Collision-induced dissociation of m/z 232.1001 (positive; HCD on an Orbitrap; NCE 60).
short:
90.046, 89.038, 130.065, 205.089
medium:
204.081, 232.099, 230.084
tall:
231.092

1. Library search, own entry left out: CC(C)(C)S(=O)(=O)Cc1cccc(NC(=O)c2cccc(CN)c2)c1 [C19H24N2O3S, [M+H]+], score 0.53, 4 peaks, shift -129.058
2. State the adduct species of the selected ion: [M]+
3. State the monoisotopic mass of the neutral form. 232.1000
4. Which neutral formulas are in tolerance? C13H13FN2O (-2.3 ppm), C16H12N2 (+2.6 ppm), C8H13F5N2 (+3.3 ppm), C5H15ClF2N6 (-3.6 ppm), C6H10F2N8 (+4.3 ppm)
5. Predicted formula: C16H12N2
6. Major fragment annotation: 231.092 C16H11N2+
7. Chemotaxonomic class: Organoheterocyclic compounds / Indoles and derivatives
8. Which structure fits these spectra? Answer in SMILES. c1ccc2c(-c3c[nH]c4ccccc34)c[nH]c2c1
9. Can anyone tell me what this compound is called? 1H,1'H-3,3'-biindole
10. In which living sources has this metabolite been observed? Clonostachys rosea
